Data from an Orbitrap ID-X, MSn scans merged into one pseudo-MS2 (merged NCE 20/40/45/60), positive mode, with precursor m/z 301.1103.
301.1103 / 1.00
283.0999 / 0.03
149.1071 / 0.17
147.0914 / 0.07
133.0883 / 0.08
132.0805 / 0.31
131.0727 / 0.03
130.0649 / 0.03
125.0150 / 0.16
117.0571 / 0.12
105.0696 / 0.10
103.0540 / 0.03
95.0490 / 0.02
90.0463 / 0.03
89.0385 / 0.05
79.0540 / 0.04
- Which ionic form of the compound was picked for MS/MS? [M+H]+
- Neutral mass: 300.1029
- Proposed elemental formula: C17H17ClN2O
- MS2 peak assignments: 149.1071 C9H13N2+, 133.0883 C9H11N+, 132.0805 C9H10N+, 125.0150 C7H6Cl+, 117.0571 C8H7N+
- Rings/DBs: 10
- Top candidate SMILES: O=C(Cc1ccc(Cl)cc1)NCc1cncc(C2CC2)c1
